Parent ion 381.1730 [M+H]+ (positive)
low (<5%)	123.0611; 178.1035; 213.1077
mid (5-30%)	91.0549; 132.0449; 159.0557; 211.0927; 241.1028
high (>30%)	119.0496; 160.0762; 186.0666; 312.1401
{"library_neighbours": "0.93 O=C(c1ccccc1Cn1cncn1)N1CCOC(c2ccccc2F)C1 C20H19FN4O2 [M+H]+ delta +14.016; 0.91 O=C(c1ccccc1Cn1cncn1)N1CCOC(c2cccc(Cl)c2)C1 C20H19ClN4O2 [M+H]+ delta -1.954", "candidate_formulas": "C15H26ClF5N2O (+0.9 ppm), C21H21FN4O2 (+2.3 ppm), C21H30ClO2P (-3.9 ppm), C18H31ClFO3P (-6.9 ppm), C10H25N10O2PS (+9.7 ppm); 94 CHNOPSFCl formulas within 10 ppm", "formula": "C21H21FN4O2", "precursor_ion": "C21H22FN4O2+", "smiles": "Cc1cc(C2CN(C(=O)c3ccccc3Cn3cncn3)CCO2)ccc1F", "instrument": "Bruker timsTOF Pro 2", "collision_energy": "40 eV", "ccs": "193.8"}
